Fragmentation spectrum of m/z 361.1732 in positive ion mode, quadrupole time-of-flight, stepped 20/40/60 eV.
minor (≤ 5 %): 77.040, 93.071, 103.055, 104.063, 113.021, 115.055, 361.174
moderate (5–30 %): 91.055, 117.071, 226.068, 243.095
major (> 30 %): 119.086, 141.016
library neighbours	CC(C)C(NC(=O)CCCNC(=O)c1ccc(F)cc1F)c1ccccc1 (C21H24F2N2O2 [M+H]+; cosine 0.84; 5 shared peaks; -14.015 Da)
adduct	[M+H]+
neutral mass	360.1649
formula	C20H22F2N2O2
smiles	c1cc(F)cc(F)c1C(=O)NCCCC(=O)NC(C)c1ccccc1C
name	4-[(2,4-difluorophenyl)formamido]-N-[1-(2-methylphenyl)ethyl]butanamide
